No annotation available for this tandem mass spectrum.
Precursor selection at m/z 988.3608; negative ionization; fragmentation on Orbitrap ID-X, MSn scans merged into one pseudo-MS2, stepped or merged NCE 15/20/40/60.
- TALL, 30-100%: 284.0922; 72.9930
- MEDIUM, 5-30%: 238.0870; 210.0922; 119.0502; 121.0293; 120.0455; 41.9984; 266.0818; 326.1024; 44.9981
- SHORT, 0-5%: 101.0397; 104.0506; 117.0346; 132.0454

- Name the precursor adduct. [M+HCOO]-
- What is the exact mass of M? 943.3626
- Peak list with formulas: 284.0922 C16H14NO4-; 238.0870 C15H12NO2-; 210.0922 C14H12NO-; 121.0293 C7H5O2-; 119.0502 C8H7O-
- Looking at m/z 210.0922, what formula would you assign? C14H12NO-
- Neutral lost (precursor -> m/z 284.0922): C35H44O15
- Chemical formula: C50H57NO17
- Canonical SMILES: CC(=O)OC12COC1CC(OC1OCC(O)C(O)C1O)C1(C)C(=O)C(O)C3=C(C)C(OC(=O)C(O)C(NC(=O)c4ccccc4)c4ccccc4)CC(O)(C(OC(=O)c4ccccc4)C21)C3(C)C
- What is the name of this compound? 10-Deacetyl-7-xylosyl Paclitaxel
